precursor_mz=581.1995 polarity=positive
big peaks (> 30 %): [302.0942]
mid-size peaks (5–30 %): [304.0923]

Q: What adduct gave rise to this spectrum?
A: [2M+Na]+
Q: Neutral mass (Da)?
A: 279.1041
Q: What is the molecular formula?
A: C13H17N3O2S
Q: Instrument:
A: Bruker timsTOF Pro 2
Q: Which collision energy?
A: stepped 20/40/60 eV
Q: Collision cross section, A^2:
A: 242.4
